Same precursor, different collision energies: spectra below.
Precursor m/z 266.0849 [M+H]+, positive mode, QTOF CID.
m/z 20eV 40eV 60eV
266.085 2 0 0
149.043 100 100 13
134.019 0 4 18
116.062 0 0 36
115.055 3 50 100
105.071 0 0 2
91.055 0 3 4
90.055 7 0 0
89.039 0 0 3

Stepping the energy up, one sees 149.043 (C9H9S+) lose its lead to 115.055 (C9H7+).
Formula	C13H15NO3S
Smiles	CC(NC(=O)C1SCCc2ccccc21)C(=O)O
Name	(2S)-2-[(3,4-dihydro-1H-2-benzothiopyran-1-yl)formamido]propanoic acid
